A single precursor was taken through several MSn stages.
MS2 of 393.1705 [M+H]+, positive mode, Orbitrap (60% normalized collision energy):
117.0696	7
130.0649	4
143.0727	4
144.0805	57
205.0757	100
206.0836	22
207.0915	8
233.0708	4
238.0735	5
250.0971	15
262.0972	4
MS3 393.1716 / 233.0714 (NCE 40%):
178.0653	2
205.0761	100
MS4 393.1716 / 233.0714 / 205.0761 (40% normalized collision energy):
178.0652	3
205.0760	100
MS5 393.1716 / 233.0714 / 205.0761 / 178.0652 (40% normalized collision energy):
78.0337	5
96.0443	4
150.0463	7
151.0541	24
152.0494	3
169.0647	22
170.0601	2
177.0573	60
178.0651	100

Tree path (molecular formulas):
C25H21N4O+, minus C10H12N2 gives C15H9N2O+, minus CO gives C14H9N2+, minus CHN gives C13H8N+
1. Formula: C25H20N4O
2. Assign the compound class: Quinolines and derivatives / Quinoline carboxamides
3. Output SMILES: O=C(NCCc1c[nH]c2ccccc12)c1cc(-c2ccccn2)nc2ccccc12
